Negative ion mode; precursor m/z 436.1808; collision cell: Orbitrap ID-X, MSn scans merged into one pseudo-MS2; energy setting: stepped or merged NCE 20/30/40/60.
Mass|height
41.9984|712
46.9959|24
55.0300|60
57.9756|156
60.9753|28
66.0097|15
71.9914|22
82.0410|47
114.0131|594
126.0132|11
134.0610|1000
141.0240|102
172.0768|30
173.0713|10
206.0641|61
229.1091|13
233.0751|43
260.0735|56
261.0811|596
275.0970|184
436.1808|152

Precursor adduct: [M-H]-. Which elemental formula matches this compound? C23H27N5O2S. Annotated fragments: 275.0970 C13H15N4OS-, 261.0811 C12H13N4OS-, 206.0641 C11H12NOS-, 141.0240 C4H5N4S-, 134.0610 C8H8NO-, 114.0131 C3H4N3S-, 57.9756 CNS-, 41.9984 CNO-. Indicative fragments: 41.9984 = cyanate. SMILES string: CCc1cccc(C)c1NC(=O)CSc1nnc(CNC(=O)c2cccc(C)c2)n1C.
